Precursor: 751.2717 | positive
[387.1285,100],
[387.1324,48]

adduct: [2M+Na]+
formula: C19H19F3N2O2
instrument: Bruker timsTOF Pro 2
collision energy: 40 eV
ccs: 259.6
